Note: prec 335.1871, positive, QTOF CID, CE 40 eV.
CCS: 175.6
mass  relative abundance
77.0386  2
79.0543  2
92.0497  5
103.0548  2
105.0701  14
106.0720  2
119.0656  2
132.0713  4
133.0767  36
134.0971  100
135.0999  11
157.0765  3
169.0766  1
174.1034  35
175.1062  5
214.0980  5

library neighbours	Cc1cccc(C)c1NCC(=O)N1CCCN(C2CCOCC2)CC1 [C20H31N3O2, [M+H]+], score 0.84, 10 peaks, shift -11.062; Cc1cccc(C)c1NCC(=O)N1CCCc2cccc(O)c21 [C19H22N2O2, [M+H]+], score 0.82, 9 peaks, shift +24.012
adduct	[M+H]+
neutral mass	334.1794
formula	C20H22N4O
fragments	174.1034 C10H12N3+; 134.0971 C9H12N+; 133.0767 C8H9N2+; 105.0701 C8H9+; 92.0497 C6H6N+
smiles	Cc1cccc(C)c1NCC(=O)Nc1ccccc1-n1nccc1C
